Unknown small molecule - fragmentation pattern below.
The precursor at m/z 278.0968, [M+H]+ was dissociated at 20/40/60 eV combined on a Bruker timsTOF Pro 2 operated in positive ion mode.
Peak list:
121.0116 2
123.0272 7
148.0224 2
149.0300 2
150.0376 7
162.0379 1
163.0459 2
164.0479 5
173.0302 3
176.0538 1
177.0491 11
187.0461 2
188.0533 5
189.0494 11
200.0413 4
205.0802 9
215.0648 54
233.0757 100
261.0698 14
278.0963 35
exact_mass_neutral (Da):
277.0885
Which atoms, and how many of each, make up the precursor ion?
C13H16N3O2S+
Major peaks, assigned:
261.0698 C13H13N2O2S+; 233.0757 C12H13N2OS+; 215.0648 C12H11N2S+; 205.0802 C11H13N2S+; 189.0494 C10H9N2S+; 188.0533 C11H10NS+; 177.0491 C9H9N2S+; 150.0376 C8H8NS+
m/z 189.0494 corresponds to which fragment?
C10H9N2S+
Neutral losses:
H3N (ammonia) to 261.0698; CH3NO (formamide (or NH3 + CO)) to 233.0757
Elemental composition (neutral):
C13H15N3O2S
Double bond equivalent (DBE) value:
8
Predicted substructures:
amide, alcohol, benzene ring, pyrrolidine, thiazole
Q: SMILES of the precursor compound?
Cc1cccc2nc(N3CC(O)CC3C(N)=O)sc12
